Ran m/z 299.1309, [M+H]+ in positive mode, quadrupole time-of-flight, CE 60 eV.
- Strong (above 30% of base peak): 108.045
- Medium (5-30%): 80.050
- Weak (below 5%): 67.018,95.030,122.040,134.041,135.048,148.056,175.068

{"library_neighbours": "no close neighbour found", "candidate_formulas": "C16H15FN4O (+2.1 ppm), C12H20F2O6 (+2.8 ppm), C13H21F3O2S (+7.3 ppm), C13H25ClFO2P (-9.6 ppm); 32 CHNOPSFCl formulas within 10 ppm", "formula": "C16H15FN4O", "fragments": "108.045 C6H6NO+", "smiles": "c1(-n2ccc(CNC(=O)c3cc[nH]c3C)n2)ccc(F)cc1"}
